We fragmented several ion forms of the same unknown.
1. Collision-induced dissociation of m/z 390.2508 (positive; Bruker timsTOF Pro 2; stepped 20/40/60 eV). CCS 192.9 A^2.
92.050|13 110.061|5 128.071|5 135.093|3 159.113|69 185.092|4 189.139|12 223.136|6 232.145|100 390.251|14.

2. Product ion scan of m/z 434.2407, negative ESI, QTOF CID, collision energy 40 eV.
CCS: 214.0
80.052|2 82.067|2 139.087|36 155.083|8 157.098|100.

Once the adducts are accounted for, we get 389.2435 from 390.2508 as [M+H]+, 389.2425 from 434.2407 as [M+HCOO]-.
{"formula": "C20H31N5O3", "fragments": "from the [M+HCOO]- precursor, 157.098 C7H13N2O2-, 155.083 C7H11N2O2-, 139.087 C7H11N2O-", "smiles": "CNC(=O)CC1CN(C(=O)NCC2CCN(Cc3ccncc3)CC2)CC1O"}
